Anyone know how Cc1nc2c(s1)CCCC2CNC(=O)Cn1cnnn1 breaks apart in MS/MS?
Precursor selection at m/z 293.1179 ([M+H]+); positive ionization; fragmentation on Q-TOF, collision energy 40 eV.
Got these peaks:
79.0544 14
91.0540 100
92.0621 7
97.0109 48
100.0500 6
108.0805 17
123.0254 7
125.0422 70
150.0349 6
150.0413 10
152.0465 6
152.0525 7
152.0553 7
153.0578 7
164.0521 12
166.0686 95
CCS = 161.1
